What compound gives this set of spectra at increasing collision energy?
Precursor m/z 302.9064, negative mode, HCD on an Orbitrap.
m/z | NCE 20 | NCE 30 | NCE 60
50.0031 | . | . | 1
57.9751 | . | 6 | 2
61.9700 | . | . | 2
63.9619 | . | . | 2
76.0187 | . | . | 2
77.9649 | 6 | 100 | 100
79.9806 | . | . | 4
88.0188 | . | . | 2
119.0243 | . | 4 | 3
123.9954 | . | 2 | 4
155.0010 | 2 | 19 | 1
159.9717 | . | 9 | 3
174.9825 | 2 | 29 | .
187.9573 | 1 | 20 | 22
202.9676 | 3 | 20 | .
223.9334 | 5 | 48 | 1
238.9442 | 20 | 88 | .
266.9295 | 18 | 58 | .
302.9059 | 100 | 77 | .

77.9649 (NO2S-) becomes the base peak at high energy, while 302.9059 (C6H5Cl2N2O4S2-) holds that role at low energy.
Adduct: [M-H]-
For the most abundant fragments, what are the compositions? 266.9295 C6H4ClN2O4S2-, 223.9334 C6H4Cl2NO2S-, 187.9573 C6H3ClNO2S-, 77.9649 NO2S-
Determine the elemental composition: C6H6Cl2N2O4S2
Which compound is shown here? dichlorphenamide
Output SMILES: NS(=O)(=O)c1cc(Cl)c(Cl)c(S(N)(=O)=O)c1
